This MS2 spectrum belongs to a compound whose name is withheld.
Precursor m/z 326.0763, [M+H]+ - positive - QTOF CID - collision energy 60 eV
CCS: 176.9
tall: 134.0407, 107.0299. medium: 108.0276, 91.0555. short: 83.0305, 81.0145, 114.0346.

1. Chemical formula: C17H12FN3OS
2. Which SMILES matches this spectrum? N#Cc1ccc(F)c(CSc2nnc(Cc3ccccc3)o2)c1
3. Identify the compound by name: 3-{[(5-benzyl-1,3,4-oxadiazol-2-yl)sulfanyl]methyl}-4-fluorobenzonitrile
